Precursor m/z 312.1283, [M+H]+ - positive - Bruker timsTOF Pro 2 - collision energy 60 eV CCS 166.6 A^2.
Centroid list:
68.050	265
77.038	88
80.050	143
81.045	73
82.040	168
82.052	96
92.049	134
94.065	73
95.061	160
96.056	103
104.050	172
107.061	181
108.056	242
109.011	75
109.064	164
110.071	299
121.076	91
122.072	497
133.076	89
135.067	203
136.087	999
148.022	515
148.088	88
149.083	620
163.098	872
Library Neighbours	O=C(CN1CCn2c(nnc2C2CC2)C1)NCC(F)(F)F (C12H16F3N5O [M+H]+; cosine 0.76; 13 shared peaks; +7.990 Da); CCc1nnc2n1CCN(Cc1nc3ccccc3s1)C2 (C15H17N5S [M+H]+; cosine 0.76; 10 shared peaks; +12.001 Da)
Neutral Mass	311.1205
Formula	C16H17N5S
Rdbe	11
Groups	tertiary amine; benzene ring; thiazole
Smiles	c1ccc2sc(CN3CCn4c(nnc4C4CC4)C3)nc2c1
